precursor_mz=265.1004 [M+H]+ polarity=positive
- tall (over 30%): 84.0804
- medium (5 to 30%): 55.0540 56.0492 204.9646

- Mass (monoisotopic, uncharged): 264.0932
- Candidate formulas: C13H16N2O2S (-0.5 ppm), C13H13F5 (-2.3 ppm), C8H16F4N2OS (+4.5 ppm); 11 CHNOPSFCl formulas within 5 ppm
- Formula: C13H16N2O2S
- Determine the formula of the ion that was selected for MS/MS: C13H17N2O2S+
- Product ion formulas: 84.0804 C5H10N+, 56.0492 C3H6N+, 55.0540 C4H7+
- Telltale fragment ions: 84.0804 = tetrahydropyridinium (piperidine type)
- Give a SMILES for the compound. COc1ccc2nc(OC3CCNCC3)sc2c1
- MS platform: Orbitrap ID-X
- Which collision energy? 20% (normalized)
